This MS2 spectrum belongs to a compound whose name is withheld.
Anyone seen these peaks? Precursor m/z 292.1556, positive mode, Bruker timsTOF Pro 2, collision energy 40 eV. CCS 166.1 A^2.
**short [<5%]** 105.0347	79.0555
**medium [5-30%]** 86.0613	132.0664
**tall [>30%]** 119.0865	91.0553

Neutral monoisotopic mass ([M+H]+): 292.1556 - 1.0073 = 291.1483 Da
10 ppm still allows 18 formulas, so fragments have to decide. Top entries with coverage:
C13H22FNO5 +0.4 ppm, 100%
C14H18FN5O -4.2 ppm, 100%
C16H21NO4 +4.3 ppm, 100%
C11H19F2N5O2 -8.1 ppm, 100%
Candidate C16H21NO4 preferred (+4.3 ppm, RDBE 7); candidates such as C13H22FNO5 achieve the same coverage only with more heteroatom kinds.
Assign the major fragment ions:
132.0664 C5H10NO3+, loss of C11H12O
119.0865 C9H11+, loss of C7H11NO4
86.0613 C4H8NO+, loss of C12H14O3
Assign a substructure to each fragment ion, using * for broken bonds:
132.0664 *N1CCOCC1C(=O)O
119.0865 *C(C)(C)c1ccccc1
86.0613 *C1COCCN1*
Hence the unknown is C1COCC(C(=O)O)N1C(=O)CC(C)(C)c1ccccc1, corresponding to C16H21NO4.
